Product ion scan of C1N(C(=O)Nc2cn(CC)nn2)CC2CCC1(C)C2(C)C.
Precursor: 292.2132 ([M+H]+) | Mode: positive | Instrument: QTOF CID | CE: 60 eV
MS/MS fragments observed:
<67.0541, 8> <79.0543, 12> <81.0699, 24> <93.0700, 7> <95.0857, 27> <111.0305, 100> <123.1173, 7> <139.0618, 17>
